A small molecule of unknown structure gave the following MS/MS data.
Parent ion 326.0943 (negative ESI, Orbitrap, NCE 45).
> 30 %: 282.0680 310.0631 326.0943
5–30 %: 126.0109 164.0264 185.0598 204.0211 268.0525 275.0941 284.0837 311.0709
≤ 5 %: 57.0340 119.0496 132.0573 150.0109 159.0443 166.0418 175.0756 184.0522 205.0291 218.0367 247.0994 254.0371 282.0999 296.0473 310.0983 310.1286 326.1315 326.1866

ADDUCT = [M-H]-
NEUTRAL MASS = 327.1026
PRECURSOR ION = C19H17ClNO2-
FRAGMENTS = 311.0709 C18H14ClNO2-; 310.0631 C18H13ClNO2-; 282.0680 C17H13ClNO-; 268.0525 C16H11ClNO-; 204.0211 C11H7ClNO-; 185.0598 C12H9O2-; 164.0264 C9H7ClN-; 126.0109 C6H5ClN-
NEUTRAL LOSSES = CH3 (a methyl radical) to 311.0709
FORMULA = C19H18ClNO2
RDBE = 11
GROUPS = ketone; methoxy; aniline nitrogen; benzene ring; aryl chloride
SMILES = COc1ccc(C2CC(=O)C=C(Nc3ccc(Cl)cc3)C2)cc1
